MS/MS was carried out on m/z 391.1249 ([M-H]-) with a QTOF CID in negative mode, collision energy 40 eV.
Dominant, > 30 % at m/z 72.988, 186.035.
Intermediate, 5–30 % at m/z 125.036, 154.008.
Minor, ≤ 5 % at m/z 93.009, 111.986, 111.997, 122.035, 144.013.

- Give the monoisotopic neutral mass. 392.1318
- What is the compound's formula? C18H21FN4O3S
- Precursor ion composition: C18H20FN4O3S-
- For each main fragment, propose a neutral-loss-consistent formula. 154.008 C5H4N3OS-
- Groups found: ester, methoxy, urea, benzene ring, aryl fluoride
- Can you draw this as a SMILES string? C1(NC(=O)Nc2nnc(CCC(=O)OC)s2)(c2ccc(F)cc2)CCCC1
- Can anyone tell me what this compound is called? methyl 3-[5-({[1-(4-fluorophenyl)cyclopentyl]carbamoyl}amino)-1,3,4-thiadiazol-2-yl]propanoate
